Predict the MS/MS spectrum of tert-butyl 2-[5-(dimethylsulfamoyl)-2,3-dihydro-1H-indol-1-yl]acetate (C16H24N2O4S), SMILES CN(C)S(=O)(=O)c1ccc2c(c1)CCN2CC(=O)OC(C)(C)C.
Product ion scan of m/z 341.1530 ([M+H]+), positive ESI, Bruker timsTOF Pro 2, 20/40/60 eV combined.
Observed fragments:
tall (above 30% of base peak): m/z 131.0734 / 176.0712 / 192.0663 / 232.1338 / 296.0957
medium (5-30%): m/z 130.0656 / 147.0685 / 240.0332 / 248.1288
short (below 5%): m/z 118.0656 / 119.0731 / 239.0865 / 298.0938
